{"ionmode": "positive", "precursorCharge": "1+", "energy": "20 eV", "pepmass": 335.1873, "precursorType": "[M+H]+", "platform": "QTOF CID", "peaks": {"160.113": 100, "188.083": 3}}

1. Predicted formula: C20H22N4O
2. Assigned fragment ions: 188.083 C10H10N3O+, 160.113 C11H14N+
3. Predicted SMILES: CN(Cc1ccccc1N1CCCC1)C(=O)c1cn2ccccc2n1
4. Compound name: N-methyl-N-{[2-(pyrrolidin-1-yl)phenyl]methyl}imidazo[1,2-a]pyridine-2-carboxamide
